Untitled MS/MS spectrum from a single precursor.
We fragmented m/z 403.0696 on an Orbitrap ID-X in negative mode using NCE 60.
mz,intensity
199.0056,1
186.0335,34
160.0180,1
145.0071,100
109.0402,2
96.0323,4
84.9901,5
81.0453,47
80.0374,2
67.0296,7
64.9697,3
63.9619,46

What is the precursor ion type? [M-H]-. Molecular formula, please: C15H15F3N4O4S. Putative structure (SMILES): Cn1cnc(S(=O)(=O)NC2CCN(c3cccc(OC(F)(F)F)c3)C2=O)c1.
